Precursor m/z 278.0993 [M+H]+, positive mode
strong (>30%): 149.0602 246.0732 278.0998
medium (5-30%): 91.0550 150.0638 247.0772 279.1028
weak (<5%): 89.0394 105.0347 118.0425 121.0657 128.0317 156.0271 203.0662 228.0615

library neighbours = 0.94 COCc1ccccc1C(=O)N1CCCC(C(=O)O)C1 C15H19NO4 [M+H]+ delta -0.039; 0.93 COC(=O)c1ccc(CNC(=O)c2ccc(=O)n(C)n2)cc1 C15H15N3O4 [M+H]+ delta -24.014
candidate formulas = C18H15NS (-1.8 ppm), C12H14F3NO3 (-2.0 ppm), C15H13F2NO2 (+2.1 ppm), C12H20ClNO2S (+6.1 ppm), C10H16FN3O3S (+8.6 ppm); 25 CHNOPSFCl formulas within 10 ppm
formula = C15H13F2NO2
smiles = O(C)Cc1cccc(C(=O)Nc2ccc(F)c(F)c2)c1
instrument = Bruker timsTOF Pro 2
collision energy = 20 eV
